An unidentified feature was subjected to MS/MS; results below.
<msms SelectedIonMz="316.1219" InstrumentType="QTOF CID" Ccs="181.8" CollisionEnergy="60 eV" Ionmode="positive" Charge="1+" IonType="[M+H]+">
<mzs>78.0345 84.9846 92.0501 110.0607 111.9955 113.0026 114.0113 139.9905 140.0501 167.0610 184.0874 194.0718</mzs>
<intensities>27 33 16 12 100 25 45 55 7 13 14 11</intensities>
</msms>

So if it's [M+H]+, the molecule itself is 316.1219 - 1.0073 = 315.1146 Da.
A 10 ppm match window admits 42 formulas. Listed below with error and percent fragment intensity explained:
C13H19FN3O3P -0.6 ppm, 80%
C14H19ClFN3O2 -1.1 ppm, 80%
C17H18ClN3O +2.5 ppm, 100%
C16H18N3O2P +3.0 ppm, 100%
C16H23Cl2NO -3.3 ppm, 80%
In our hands C17H18ClN3O and C16H18N3O2P covered the product ions equally; we went with C17H18ClN3O (+2.5 ppm, RDBE 10).
Annotated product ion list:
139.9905 C6H3ClNO+, loss of C11H16N2
114.0113 C5H5ClN+, loss of C12H14N2O
111.9955 C5H3ClN+, loss of C12H16N2O
92.0501 C6H6N+, loss of C11H13ClN2O
78.0345 C5H4N+, loss of C12H15ClN2O
Likely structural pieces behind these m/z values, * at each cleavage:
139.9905 *C(=O)c1ccncc1Cl
114.0113 *c1ccncc1Cl
111.9955 *c1ccncc1Cl
78.0345 *c1ccncc1*
Hit: 3-chloro-N-[3-(cyclopentylamino)phenyl]pyridine-4-carboxamide, C17H18ClN3O, N(C(=O)c1ccncc1Cl)c1cccc(NC2CCCC2)c1
